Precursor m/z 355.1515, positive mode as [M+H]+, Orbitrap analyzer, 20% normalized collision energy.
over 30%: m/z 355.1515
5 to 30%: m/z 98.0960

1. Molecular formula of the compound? C17H18N6O3
2. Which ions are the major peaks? 98.0960 C6H12N+
3. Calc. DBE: 12
4. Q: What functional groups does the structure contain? aniline nitrogen; benzene ring; piperidine
5. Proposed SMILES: CC1CCCN(c2nc3nonc3nc2Nc2ccc3c(c2)OCO3)C1
